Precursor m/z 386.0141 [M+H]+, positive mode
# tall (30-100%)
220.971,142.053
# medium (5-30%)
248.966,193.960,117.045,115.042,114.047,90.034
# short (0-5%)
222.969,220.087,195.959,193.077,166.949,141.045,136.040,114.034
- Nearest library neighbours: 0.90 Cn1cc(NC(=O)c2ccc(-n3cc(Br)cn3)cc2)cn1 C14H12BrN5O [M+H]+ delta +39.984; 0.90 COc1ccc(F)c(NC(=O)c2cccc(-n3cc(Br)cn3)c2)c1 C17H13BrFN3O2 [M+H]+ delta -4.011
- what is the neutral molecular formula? C17H12BrN3O3
- What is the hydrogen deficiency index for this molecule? 13
- Canonical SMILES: O=C(Nc1ccc2c(c1)OCO2)c1cccc(-n2cc(Br)cn2)c1
- What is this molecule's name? N-(1,3-dioxaindan-5-yl)-3-(4-bromo-1H-pyrazol-1-yl)benzamide
- Instrument: Bruker timsTOF Pro 2
- Which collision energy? 60 eV
- CCS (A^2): 187.7
